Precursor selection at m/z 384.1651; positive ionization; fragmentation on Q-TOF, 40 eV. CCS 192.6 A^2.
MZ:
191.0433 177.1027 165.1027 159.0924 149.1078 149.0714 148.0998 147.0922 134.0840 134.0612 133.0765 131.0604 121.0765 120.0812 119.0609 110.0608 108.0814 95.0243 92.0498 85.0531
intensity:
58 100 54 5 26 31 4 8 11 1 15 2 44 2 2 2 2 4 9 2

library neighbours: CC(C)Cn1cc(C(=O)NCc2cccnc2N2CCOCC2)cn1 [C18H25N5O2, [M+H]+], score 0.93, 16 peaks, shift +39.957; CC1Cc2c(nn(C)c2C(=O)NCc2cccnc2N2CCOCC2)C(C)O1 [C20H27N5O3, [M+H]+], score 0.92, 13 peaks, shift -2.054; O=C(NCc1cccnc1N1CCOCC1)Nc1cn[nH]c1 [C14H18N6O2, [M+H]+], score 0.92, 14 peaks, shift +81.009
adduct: [M+H]+
neutral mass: 383.1569
formula: C17H20F3N5O2
smiles: O=C(NCc1cccnc1N1CCOCC1)c1cnn(CCC(F)(F)F)c1
name: N-{[2-(morpholin-4-yl)pyridin-3-yl]methyl}-1-(3,3,3-trifluoropropyl)-1H-pyrazole-4-carboxamide
